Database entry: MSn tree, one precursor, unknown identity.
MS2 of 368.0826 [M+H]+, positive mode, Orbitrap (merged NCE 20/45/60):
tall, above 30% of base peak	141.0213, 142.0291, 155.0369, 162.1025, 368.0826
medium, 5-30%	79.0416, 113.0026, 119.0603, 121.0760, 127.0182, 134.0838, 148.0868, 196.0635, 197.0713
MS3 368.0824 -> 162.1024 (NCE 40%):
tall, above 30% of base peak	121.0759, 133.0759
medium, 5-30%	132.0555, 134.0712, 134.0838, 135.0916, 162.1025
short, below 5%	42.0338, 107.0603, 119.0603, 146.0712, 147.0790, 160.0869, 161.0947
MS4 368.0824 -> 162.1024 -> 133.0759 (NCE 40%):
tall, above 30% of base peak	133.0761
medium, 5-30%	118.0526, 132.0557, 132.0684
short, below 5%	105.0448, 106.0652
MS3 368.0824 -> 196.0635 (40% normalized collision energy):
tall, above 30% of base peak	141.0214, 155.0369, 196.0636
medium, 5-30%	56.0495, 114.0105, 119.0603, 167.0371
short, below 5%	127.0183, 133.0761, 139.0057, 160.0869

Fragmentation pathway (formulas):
C16H19ClN3O3S+ -(C7H7ClO3S)-> C9H12N3+ -(CH3N)-> C8H9N2+
C16H19ClN3O3S+ -(C7H8O3S)-> C9H11ClN3+
{"formula": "C16H18ClN3O3S", "smiles": "COc1ccc(S(=O)(=O)N2CCN(c3ccncc3Cl)CC2)cc1"}
